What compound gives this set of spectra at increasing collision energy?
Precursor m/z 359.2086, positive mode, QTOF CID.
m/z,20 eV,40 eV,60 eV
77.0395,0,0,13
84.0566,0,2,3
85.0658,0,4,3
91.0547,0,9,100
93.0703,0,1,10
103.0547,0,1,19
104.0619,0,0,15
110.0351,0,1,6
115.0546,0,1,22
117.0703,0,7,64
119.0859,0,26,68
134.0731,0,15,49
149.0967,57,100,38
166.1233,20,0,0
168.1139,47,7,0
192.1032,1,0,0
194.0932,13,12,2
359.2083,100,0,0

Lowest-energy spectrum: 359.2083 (C19H27N4O3+) on top. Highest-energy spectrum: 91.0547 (C7H7+) on top.
Give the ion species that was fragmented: [M+H]+
What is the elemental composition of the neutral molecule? C19H26N4O3
Can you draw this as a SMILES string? COc1ccc(C)cc1CCNC(=O)Nc1cnn(CC2CCCO2)c1
